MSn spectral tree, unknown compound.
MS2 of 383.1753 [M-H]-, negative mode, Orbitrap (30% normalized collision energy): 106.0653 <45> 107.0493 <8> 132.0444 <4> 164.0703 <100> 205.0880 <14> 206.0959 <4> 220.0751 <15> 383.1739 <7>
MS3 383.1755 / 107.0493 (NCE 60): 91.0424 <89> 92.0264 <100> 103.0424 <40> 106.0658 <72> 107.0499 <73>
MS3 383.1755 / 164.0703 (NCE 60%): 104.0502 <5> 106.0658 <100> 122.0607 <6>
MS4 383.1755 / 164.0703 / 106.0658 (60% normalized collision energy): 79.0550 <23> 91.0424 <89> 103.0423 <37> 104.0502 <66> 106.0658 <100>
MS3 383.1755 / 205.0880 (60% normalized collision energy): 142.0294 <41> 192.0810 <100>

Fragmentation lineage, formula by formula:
C25H23N2O2-, minus C18H16N2O gives C7H7O-
formula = C25H24N2O2
smiles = Cc1ccc(OCC(=O)NCC(c2ccccc2)c2c[nH]c3ccccc23)cc1
